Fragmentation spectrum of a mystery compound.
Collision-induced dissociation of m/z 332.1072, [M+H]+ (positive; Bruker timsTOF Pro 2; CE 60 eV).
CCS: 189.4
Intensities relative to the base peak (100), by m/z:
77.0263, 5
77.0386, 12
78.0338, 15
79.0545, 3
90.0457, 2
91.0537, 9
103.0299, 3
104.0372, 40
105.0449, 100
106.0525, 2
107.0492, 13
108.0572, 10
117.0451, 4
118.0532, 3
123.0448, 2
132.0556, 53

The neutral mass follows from [M+H]+ as 332.1072 - 1.0073 = 331.0999 Da.
Mass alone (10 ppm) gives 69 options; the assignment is C16H17N3O3S, error +2.6 ppm, RDBE 10.
MS2 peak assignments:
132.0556 C7H6N3+, loss of C9H12O3S
107.0492 C7H7O+, loss of C9H11N3O2S
105.0449 C6H5N2+, loss of C10H13NO3S
104.0372 C6H4N2+, loss of C10H14NO3S
78.0338 C5H4N+, loss of C11H14N2O3S
Annotated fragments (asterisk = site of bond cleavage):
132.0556 *NCc1cncc(C#N)c1
107.0492 *Oc1ccc(*)cc1C
105.0449 *c1cncc(C#N)c1
104.0372 *c1cncc(C#N)c1
All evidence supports C16H17N3O3S with the connectivity CCOc1ccc(S(=O)(=O)NCc2cncc(C#N)c2)cc1C.
